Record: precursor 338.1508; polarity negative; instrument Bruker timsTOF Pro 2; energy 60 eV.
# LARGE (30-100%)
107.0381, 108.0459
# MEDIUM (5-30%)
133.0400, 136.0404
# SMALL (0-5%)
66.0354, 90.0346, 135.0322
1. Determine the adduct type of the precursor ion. [M-H]-
2. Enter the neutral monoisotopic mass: 339.1583
3. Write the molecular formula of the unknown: C19H21N3O3
4. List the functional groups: amide, lactam, benzene ring, pyridine
5. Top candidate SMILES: N(C(=O)c1ccc(O)nc1C)C1CCCN(Cc2ccccc2)C1=O
